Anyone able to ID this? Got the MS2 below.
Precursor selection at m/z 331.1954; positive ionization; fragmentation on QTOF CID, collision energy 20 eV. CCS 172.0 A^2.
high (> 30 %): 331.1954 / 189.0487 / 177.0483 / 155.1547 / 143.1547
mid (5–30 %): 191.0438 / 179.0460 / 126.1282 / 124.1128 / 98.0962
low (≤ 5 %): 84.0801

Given [M+H]+, one obtains M = 331.1954 - 1.0073 = 330.1881 Da.
Taking C18H26N4S from the 26 candidates at 10 ppm (+0.9 ppm error, RDBE 8).
What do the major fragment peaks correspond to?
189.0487 C10H9N2S+, loss of C8H18N2
177.0483 C9H9N2S+, loss of C9H18N2
155.1547 C9H19N2+, loss of C9H8N2S
143.1547 C8H19N2+, loss of C10H8N2S
126.1282 C8H16N+, loss of C10H11N3S
Substructures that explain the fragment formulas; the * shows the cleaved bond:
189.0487 *CCc1nc(-c2ccccn2)cs1
177.0483 *Cc1nc(-c2ccccn2)cs1
155.1547 *CNC1CCN(C(C)C)CC1
143.1547 *NC1CCN(C(C)C)CC1
Identified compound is 1-(propan-2-yl)-N-{2-[4-(pyridin-2-yl)-1,3-thiazol-2-yl]ethyl}piperidin-4-amine; C18H26N4S; CC(C)N1CCC(NCCc2nc(-c3ccccn3)cs2)CC1
